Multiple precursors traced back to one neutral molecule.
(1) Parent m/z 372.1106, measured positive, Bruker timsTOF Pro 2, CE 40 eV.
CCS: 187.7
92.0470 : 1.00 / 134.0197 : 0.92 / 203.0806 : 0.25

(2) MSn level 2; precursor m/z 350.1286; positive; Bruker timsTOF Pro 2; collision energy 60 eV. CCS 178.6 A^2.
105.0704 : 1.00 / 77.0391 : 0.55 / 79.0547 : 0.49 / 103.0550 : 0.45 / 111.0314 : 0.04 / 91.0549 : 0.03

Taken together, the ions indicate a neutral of 349.1214 from 372.1106 as [M+Na]+, 349.1213 from 350.1286 as [M+H]+.
Q: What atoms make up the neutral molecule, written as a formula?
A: C15H19N5O3S
Q: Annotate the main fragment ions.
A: from the [M+Na]+ precursor, 92.0470 C4H7NNa+
Q: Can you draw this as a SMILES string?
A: Cc1ccc(S(=O)(=O)Nc2[nH]nnc2C(=O)N2CCCC2)c(C)c1
